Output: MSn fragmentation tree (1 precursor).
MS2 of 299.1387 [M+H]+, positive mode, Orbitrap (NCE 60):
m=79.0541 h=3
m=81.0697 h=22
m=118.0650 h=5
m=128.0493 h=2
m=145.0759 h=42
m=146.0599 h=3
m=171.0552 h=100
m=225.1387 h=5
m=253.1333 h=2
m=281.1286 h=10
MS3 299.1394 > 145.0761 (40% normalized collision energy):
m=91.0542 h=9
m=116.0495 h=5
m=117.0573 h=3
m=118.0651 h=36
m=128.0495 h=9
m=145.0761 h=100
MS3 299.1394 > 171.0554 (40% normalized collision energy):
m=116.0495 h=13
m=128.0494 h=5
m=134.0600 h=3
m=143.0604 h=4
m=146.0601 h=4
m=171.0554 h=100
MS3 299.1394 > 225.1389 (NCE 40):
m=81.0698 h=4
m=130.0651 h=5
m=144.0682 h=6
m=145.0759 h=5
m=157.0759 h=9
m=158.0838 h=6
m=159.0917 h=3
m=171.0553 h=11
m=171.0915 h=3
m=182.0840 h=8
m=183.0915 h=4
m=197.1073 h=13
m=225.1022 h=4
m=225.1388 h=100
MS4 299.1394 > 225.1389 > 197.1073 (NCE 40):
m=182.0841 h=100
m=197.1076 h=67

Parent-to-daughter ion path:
C17H19N2O3+ -(C8H10O3)-> C9H9N2+
C17H19N2O3+ -(C7H12O2)-> C10H7N2O+
C17H19N2O3+ -(C2H2O3)-> C15H17N2+ -(C2H4)-> C13H13N2+
formula: C17H18N2O3
smiles: O=C(O)C1CCCCC1C(=O)Nc1cnc2ccccc2c1
